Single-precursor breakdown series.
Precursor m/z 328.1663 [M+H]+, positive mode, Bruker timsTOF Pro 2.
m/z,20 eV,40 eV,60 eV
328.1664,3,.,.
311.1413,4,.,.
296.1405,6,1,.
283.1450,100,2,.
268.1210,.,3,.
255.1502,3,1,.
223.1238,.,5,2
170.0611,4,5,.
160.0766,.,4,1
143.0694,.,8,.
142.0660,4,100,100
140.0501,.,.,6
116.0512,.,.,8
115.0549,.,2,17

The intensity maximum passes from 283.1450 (C17H19N2O2+) at low energy to 142.0660 (C10H8N+) at high energy.
Q: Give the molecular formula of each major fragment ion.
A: 283.1450 C17H19N2O2+; 142.0660 C10H8N+
Q: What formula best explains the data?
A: C18H21N3O3
Q: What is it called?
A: 2-(methoxymethyl)-1-(6-methylquinoline-2-carbonyl)pyrrolidine-2-carboxamide
Q: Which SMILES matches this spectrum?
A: COCC1(C(N)=O)CCCN1C(=O)c1ccc2cc(C)ccc2n1
